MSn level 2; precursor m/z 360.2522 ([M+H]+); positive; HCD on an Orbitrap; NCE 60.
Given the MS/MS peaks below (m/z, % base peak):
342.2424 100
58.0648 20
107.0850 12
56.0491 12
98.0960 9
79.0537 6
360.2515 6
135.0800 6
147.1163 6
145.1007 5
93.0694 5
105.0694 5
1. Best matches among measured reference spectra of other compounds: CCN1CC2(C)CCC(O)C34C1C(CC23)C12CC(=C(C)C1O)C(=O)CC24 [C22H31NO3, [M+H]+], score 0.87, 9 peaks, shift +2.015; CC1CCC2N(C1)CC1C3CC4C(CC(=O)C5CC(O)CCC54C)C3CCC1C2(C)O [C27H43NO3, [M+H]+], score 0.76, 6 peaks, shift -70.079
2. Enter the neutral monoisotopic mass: 359.2460
3. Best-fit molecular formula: C22H33NO3
4. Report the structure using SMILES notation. C=C1C2CC3(C1O)C1CC4C5(C)CCC(O)C4(C1N(CC)C5)C3CC2O
5. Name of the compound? 12-epi-Napelline
6. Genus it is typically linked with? Aconitum
